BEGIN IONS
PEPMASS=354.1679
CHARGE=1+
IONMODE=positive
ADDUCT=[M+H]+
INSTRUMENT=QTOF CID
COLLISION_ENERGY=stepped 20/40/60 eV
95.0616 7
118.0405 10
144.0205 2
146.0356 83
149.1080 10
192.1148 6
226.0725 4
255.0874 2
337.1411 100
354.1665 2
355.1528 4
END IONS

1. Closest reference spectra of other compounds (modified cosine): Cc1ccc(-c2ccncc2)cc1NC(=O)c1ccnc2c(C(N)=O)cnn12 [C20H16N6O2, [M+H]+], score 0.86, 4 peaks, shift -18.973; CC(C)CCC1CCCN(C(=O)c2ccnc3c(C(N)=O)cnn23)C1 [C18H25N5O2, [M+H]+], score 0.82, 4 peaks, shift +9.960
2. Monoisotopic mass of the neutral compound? 353.1600
3. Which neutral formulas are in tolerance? C14H20FN7O3 (-1.5 ppm), C17H19N7O2 (+1.7 ppm), C16H23F4NO3 (-2.2 ppm), C10H24N7O5P (+8.4 ppm); 52 CHNOPSFCl formulas within 10 ppm
4. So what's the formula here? C17H19N7O2
5. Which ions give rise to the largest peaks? 337.1411 C17H17N6O2+, 149.1080 C9H13N2+, 146.0356 C7H4N3O+, 118.0405 C6H4N3+, 95.0616 C5H7N2+
6. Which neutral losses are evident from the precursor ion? H3N (ammonia) to 337.1411
7. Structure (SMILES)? Cn1cc(C2CCCCN2C(=O)c2ccnc3c(C(N)=O)cnn23)cn1
8. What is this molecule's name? 7-[2-(1-methyl-1H-pyrazol-4-yl)piperidine-1-carbonyl]pyrazolo[1,5-a]pyrimidine-3-carboxamide
